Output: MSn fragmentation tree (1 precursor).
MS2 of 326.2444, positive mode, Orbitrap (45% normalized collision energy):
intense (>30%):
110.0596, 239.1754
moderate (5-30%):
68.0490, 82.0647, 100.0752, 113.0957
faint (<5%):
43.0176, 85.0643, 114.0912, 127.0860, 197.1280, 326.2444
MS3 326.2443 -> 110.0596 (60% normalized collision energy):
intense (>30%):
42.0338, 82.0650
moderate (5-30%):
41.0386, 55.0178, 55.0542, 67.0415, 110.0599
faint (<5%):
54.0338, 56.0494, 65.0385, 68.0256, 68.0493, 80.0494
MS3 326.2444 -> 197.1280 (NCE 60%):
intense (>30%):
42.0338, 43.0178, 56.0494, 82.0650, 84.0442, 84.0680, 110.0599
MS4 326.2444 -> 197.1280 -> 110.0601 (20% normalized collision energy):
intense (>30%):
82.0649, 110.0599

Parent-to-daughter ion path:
C17H32N3O3+ -(C11H24N2O2)-> C6H8NO+
C17H32N3O3+ -(C7H15NO)-> C10H17N2O2+ -(C4H9NO)-> C6H8NO+
Adduct: [M+H]+
Formula: C17H31N3O3
Smiles: CC(NC1CC(=O)N(CCN2CCOCC2)C1)C1(C)CCCO1
